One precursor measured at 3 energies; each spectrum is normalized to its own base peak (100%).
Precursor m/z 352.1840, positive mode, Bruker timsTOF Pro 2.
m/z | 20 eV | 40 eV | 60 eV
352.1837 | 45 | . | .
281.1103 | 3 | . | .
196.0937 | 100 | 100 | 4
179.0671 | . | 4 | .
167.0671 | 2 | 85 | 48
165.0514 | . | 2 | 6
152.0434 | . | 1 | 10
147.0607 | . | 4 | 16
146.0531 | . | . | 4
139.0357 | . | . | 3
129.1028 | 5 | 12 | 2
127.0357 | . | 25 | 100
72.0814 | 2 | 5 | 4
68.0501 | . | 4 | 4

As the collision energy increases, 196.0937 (C11H12F2N+) gives way to 127.0357 (C7H5F2+) as the dominant ion.
Adduct	[M+H]+
Formula	C18H23F2N3O2
Smiles	O=C(CN1CCCC1c1ccc(F)c(F)c1)NCC(=O)N1CCCC1
